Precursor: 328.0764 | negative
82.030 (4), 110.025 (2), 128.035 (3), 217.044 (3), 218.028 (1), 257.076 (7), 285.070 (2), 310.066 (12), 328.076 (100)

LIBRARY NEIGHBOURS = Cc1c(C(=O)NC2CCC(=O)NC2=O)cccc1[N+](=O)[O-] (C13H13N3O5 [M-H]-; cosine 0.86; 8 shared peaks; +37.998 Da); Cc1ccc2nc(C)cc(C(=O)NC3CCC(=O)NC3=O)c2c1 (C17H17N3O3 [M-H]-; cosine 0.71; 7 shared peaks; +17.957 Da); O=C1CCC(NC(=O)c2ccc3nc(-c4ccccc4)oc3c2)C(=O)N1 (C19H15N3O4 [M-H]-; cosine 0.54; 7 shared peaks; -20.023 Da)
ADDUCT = [M-H]-
FORMULA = C16H15N3O3S
FRAGMENTS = 310.066 C16H12N3O2S-, 257.076 C14H13N2OS-, 82.030 C4H4NO-
GROUPS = amide; imide; pyridine; thiophene
SMILES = Cc1nc(-c2cccs2)ccc1C(=O)NC1CCC(=O)NC1=O
INSTRUMENT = Orbitrap ID-X
COLLISION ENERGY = NCE 20
